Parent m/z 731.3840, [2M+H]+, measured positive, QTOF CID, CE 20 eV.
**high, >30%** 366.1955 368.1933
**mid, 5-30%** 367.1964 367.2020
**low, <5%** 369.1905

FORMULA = C19H28ClN3O2
